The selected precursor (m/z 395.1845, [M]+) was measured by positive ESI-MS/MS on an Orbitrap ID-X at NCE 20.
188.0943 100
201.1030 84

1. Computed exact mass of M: 395.1845
2. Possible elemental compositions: C14H27ClFN7O3 (+0.6 ppm), C22H25N3O4 (+1.4 ppm), C17H26ClN7O2 (+3.5 ppm), C17H25F4N3O3 (+4.7 ppm); 42 CHNOPSFCl formulas within 5 ppm
3. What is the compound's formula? C22H25N3O4
4. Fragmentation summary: 201.1030 C12H13N2O+, 188.0943 C11H12N2O+
5. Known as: vesnarinone
6. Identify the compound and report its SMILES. COc1ccc(C(=O)N2CCN(c3ccc4c(c3)CCC(=O)N4)CC2)cc1OC
